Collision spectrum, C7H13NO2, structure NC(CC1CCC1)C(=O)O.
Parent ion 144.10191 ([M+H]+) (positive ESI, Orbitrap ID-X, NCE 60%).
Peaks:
S (over 30%): 55.05391. M (5 to 30%): 53.03828; 56.04916; 79.05378; 81.06943. W (up to 5%): 41.03840; 67.05384; 98.09593.
